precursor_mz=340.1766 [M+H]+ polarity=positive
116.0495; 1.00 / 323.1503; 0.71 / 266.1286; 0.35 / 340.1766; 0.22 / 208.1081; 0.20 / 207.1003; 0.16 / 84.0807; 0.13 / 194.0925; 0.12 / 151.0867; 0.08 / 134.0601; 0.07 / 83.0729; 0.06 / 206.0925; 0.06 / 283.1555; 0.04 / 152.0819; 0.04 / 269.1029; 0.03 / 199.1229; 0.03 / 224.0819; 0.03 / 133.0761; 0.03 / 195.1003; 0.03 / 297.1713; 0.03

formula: C18H21N5O2
neutral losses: H3N (ammonia) to 323.1503
class: Benzenoids > Benzene and substituted derivatives > Benzonitriles
smiles: Cn1c(=O)cc(N2CCCC(N)C2)n(Cc2ccccc2C#N)c1=O
name: Alogliptin
instrument: Orbitrap ID-X
collision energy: 30% (normalized)
